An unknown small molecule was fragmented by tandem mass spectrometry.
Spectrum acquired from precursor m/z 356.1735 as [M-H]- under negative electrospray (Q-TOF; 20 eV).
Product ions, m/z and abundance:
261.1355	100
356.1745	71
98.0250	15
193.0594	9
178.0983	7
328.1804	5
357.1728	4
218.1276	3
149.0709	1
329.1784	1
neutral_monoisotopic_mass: 357.1801. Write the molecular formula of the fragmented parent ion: C18H22N5O3-. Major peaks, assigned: 261.1355 C13H17N4O2-; 178.0983 C9H12N3O-; 98.0250 C4H4NO2-. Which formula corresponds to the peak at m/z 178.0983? C9H12N3O-. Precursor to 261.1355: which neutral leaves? C5H5NO. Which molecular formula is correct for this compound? C18H23N5O3. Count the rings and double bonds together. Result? 10. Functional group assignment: amide; lactam; pyrazole. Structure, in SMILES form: C1(N2C(=O)CC(C(=O)NCc3ncoc3C)C2c2cnn(C)c2C)CC1.
